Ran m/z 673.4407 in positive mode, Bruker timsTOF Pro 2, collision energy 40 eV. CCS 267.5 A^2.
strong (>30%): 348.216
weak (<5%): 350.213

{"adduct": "[2M+Na]+", "formula": "C18H31NO4", "fragments": "348.216 C18H31NNaO4+"}
